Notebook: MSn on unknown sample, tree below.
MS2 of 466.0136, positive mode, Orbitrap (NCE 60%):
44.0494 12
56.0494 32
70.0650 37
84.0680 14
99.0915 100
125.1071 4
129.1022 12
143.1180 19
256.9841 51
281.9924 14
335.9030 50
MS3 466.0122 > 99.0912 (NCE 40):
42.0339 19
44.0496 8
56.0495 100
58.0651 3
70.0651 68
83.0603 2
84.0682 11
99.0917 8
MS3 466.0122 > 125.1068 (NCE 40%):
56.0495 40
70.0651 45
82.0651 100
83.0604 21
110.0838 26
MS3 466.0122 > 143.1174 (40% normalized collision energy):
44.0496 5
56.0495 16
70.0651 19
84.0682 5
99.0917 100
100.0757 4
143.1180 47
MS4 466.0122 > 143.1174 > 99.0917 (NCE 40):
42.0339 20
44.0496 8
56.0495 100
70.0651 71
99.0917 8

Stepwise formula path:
C19H22Br2N3O+ -(C14H11Br2NO)-> C5H11N2+
C19H22Br2N3O+ -(C12H9Br2NO)-> C7H13N2+
C19H22Br2N3O+ -(C12H7Br2N)-> C7H15N2O+ -(C2H4O)-> C5H11N2+
Adduct: [M+H]+
Formula: C19H21Br2N3O
Smiles: OC(CN1CCNCC1)Cn1c2ccc(Br)cc2c2cc(Br)ccc21
